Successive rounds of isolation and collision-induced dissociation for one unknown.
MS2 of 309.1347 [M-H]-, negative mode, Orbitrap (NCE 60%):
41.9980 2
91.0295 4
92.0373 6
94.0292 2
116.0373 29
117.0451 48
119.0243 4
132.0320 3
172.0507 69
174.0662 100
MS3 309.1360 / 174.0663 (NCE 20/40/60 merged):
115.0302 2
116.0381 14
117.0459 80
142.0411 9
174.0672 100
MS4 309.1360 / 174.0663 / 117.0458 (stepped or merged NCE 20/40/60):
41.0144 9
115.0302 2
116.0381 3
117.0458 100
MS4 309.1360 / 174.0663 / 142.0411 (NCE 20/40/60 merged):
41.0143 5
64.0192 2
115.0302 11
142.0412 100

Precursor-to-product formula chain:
C17H17N4O2-, minus C8H9NO gives C9H8N3O-, minus C2H3NO gives C7H5N2-
C17H17N4O2-, minus C8H9NO gives C9H8N3O-, minus CH4O gives C8H4N3-
Composition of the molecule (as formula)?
C17H18N4O2
Annotation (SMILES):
CCOc1ncccc1CN(C)C(=O)c1ccc2nc[nH]c2c1
Which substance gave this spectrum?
N-[(2-ETHOXYPYRIDIN-3-YL)METHYL]-N-METHYL-1H-1,3-BENZODIAZOLE-5-CARBOXAMIDE
